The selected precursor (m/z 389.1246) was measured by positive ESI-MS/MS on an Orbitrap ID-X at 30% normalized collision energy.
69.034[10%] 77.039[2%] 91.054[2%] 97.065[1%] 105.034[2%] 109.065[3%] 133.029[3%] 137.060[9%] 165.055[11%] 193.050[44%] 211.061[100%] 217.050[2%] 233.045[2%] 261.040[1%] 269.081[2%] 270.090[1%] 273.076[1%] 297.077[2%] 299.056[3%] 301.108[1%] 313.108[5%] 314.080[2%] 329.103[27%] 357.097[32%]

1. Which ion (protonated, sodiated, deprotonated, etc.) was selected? [M+H]+
2. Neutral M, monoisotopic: 388.1158
3. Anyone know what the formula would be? C20H20O8
4. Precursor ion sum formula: C20H21O8+
5. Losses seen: CH4O (methanol) to 357.097
6. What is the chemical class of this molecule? Organooxygen compounds / Carbonyl compounds
7. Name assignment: 3-O-methylfunicone
8. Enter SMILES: CC=Cc1occ(C(=O)c2c(OC)cc(OC)cc2C(=O)OC)c(=O)c1OC
